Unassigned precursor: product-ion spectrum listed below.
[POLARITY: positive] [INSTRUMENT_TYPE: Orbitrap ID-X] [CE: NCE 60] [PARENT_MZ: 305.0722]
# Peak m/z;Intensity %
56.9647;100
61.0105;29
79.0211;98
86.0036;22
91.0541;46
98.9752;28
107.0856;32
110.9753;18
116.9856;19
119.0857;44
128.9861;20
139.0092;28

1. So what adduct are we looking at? [M]+
2. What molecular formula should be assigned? C15H15NO4S
3. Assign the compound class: Benzene and substituted derivatives / Toluenes
4. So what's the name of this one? MSAB
5. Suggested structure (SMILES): Cc1ccc(S(=O)(=O)Nc2cccc(C(=O)OC)c2)cc1
